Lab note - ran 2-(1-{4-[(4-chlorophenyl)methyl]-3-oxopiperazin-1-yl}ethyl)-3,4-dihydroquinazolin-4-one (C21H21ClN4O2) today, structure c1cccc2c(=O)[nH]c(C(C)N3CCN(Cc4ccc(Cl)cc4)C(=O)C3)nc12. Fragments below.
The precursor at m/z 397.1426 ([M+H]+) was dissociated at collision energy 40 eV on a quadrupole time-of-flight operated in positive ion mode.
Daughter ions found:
      m/z rel. int.
-------------------
  85.0771        76
 125.0162       308
 147.0561        52
 166.0425        25
 180.0585        24
 223.1007       308
 251.0954      1000
Ion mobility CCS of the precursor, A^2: 193.8
